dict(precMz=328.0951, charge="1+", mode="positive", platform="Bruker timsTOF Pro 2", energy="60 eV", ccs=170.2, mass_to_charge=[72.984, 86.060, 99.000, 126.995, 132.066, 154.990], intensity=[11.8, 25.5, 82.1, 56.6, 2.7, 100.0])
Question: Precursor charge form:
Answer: [M+H]+
Question: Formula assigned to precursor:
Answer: C15H19ClNO5+
Question: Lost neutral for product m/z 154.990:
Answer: C8H15NO3
Question: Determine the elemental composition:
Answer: C15H18ClNO5
Question: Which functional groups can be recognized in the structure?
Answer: carboxylic acid, amide, benzene ring, morpholine, aryl chloride
Question: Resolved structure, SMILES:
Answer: CC(C)Oc1ccc(Cl)cc1C(=O)N1CCOC(C(=O)O)C1
